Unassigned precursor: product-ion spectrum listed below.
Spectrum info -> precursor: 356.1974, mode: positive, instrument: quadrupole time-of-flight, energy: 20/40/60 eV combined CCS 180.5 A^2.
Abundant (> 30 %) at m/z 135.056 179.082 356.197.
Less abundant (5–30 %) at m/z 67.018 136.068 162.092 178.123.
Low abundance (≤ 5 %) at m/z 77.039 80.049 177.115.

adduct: [M+H]+
formula: C20H25N3O3
groups: amide; methoxy; benzene ring; pyrazole
smiles: COc1ccc2c(c1)CCCCN2C(=O)c1n[nH]c2c1CC(C)OC2C
